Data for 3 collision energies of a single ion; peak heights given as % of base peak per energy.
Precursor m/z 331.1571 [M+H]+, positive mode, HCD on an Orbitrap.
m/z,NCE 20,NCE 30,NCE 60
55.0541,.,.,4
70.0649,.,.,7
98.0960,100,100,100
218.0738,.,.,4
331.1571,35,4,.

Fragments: 98.0960 C6H12N+
Formula: C19H23ClN2O
Smiles: Cc1cc(C(=O)CN2CCCCC2)c(C)n1-c1ccc(Cl)cc1
